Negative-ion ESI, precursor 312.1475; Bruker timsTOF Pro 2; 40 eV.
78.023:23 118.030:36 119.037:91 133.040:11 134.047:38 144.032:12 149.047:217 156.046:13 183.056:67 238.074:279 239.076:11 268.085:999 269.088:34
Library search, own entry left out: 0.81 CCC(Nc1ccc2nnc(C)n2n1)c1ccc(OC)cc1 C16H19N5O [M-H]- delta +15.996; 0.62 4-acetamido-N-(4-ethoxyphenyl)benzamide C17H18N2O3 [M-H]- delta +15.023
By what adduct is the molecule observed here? [M-H]-
What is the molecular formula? C16H19N5O2
Fragmentation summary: 268.085 C13H10N5O2-; 238.074 C12H8N5O-; 149.047 C6H5N4O-; 134.047 C5H4N5-; 119.037 C5H3N4-
Functional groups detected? alcohol; methoxy; benzene ring
Any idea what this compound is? (6-{[1-(4-methoxyphenyl)propyl]amino}-[1,2,4]triazolo[4,3-b]pyridazin-3-yl)methanol
Top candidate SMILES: CCC(Nc1ccc2nnc(CO)n2n1)c1ccc(OC)cc1
